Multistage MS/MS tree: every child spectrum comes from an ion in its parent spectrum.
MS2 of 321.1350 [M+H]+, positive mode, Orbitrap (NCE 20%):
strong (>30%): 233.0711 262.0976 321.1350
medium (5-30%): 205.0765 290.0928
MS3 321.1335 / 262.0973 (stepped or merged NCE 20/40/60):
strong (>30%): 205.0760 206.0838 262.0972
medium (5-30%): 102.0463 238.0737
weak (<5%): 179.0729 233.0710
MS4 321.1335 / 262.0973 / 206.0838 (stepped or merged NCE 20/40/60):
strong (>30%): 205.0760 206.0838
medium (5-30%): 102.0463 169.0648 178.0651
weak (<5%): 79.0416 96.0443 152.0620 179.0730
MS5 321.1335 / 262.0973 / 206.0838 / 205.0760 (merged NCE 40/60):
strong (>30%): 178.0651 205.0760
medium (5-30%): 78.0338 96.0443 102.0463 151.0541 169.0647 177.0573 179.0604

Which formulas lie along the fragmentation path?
C18H17N4O2+, minus C2H5NO gives C16H12N3O+, minus C2H2NO gives C14H10N2+, minus H gives C14H9N2+
Q: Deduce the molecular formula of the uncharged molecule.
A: C18H16N4O2
Q: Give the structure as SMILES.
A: CNC(=O)CNC(=O)c1cc(-c2ccccn2)nc2ccccc12
